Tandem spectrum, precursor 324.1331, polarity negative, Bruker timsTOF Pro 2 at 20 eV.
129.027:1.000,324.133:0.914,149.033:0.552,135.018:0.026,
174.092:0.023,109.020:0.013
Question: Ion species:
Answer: [M-H]-
Question: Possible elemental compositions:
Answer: C11H24N3O6P (+0.3 ppm), C16H18F3N3O (+0.6 ppm), C13H19F4N3O2 (-3.0 ppm), C12H25Cl2N5O (-10.0 ppm); 40 CHNOPSFCl formulas within 10 ppm
Question: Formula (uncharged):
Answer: C16H18F3N3O
Question: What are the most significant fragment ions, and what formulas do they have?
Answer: 149.033 C5H4F3N2-, 129.027 C5H3F2N2-
Question: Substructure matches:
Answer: amide; benzene ring; pyrazole; trifluoromethyl
Question: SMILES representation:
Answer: CC(CCc1ccccc1)NC(=O)Cn1ccc(C(F)(F)F)n1
Question: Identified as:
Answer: N-(4-phenylbutan-2-yl)-2-[3-(trifluoromethyl)-1H-pyrazol-1-yl]acetamide
